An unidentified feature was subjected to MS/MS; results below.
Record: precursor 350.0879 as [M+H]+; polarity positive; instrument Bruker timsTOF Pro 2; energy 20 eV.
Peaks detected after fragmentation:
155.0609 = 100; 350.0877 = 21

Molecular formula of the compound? C18H12FN5S
What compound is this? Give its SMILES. N#Cc1c(CSc2nnc(-c3ccccc3F)[nH]2)cn2ccccc12
